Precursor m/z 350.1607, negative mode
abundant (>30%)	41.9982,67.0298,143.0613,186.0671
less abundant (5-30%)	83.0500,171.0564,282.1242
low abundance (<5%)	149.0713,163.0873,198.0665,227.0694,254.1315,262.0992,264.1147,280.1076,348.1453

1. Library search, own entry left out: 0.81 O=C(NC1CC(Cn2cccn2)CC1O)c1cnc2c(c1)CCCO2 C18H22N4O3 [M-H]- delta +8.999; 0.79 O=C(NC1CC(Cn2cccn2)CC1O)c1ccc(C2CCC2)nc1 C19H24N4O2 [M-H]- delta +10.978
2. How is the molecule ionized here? [M-H]-
3. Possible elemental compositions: C16H27F2NO3S (0.0 ppm), C12H26FN7S2 (+1.3 ppm), C14H22ClN9 (-2.0 ppm), C11H25N7O4S (-2.6 ppm), C19H21N5O2 (-4.4 ppm); 19 CHNOPSFCl formulas within 5 ppm
4. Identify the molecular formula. C19H21N5O2
5. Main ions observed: 186.0671 C10H8N3O-; 143.0613 C9H7N2-; 67.0298 C3H3N2-
6. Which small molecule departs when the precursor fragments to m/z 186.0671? C9H12N2O
7. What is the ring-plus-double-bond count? 12
8. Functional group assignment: amide; alcohol; benzene ring; pyrazole
9. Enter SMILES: O=C(NC1CC(Cn2cccn2)CC1O)c1cccc(-c2ccn[nH]2)c1
10. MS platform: Orbitrap ID-X
11. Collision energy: NCE 45
